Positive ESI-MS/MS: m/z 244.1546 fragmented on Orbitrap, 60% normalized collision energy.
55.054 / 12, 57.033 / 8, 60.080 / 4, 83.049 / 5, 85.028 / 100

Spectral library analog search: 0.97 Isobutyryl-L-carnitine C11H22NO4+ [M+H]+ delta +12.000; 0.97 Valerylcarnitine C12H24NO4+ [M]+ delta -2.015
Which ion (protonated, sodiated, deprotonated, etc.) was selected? [M]+
What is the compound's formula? C12H22NO4+
Which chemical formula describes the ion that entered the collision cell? C12H22NO4+
Which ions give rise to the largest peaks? 85.028 C4H5O2+, 83.049 C5H7O+, 60.080 C3H10N+, 57.033 C3H5O+, 55.054 C4H7+
Marker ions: 85.028 = acylcarnitine marker; 60.080 = protonated trimethylamine
Chemical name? Tigloyl-L-carnitine (chloride)
What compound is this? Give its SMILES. CC=C(C)C(=O)OC(CC(=O)O)C[N+](C)(C)C
